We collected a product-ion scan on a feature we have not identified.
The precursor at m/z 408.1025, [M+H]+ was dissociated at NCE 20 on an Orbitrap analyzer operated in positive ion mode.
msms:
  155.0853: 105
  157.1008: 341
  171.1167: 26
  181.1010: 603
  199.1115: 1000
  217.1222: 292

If [M+H]+ is correct, the neutral compound is 408.1025 - 1.0073 = 407.0952 Da.
Taking C20H22ClNO4S from the 96 candidates at 5 ppm (-1.4 ppm error, RDBE 10).
Breaking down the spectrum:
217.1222 C14H17O2+, loss of C6H6ClNO2S
199.1115 C14H15O+, loss of C6H8ClNO3S
181.1010 C14H13+, loss of C6H10ClNO4S
157.1008 C12H13+, loss of C8H10ClNO4S
155.0853 C12H11+, loss of C8H12ClNO4S
These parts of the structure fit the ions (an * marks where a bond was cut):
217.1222 *C1CCc2c(ccc(C)c2CCC(=O)O)C1
199.1115 *C(=O)CCc1c(C)ccc2c1CCC(*)C2
157.1008 *Cc1c(C)ccc2c1CCC(*)C2
155.0853 *Cc1c(C)ccc2c1CCC(*)C2
Everything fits terutroban, C20H22ClNO4S, SMILES Cc1ccc2c(c1CCC(=O)O)CCC(NS(=O)(=O)c1ccc(Cl)cc1)C2.
Stereochemistry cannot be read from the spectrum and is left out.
